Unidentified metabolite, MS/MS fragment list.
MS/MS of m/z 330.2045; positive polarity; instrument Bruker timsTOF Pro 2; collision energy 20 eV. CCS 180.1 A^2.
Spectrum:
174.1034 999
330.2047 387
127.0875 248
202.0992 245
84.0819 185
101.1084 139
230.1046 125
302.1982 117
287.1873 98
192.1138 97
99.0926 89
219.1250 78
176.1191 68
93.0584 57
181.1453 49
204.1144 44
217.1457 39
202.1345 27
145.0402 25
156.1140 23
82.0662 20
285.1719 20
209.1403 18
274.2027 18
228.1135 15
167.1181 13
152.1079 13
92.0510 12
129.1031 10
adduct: [M+H]+
formula: C16H23N7O
smiles: CCC(Nc1nnnn1-c1ccccc1)C(=O)N1CCCC(N)C1
name: 1-(3-aminopiperidin-1-yl)-2-[(1-phenyl-1H-1,2,3,4-tetrazol-5-yl)amino]butan-1-one
